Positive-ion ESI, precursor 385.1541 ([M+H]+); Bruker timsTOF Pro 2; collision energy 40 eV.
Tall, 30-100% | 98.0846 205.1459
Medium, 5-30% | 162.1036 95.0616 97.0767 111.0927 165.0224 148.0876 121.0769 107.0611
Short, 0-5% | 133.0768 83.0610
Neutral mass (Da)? 384.1465. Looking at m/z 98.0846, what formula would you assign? C5H10N2+. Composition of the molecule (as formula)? C19H21ClN6O. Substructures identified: tertiary amine, aniline nitrogen, benzene ring, pyridine, piperazine, aryl chloride. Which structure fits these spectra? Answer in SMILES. Nc1cc(CN2CCN(Cc3nc(-c4ccc(Cl)cc4)no3)CC2)ccn1.
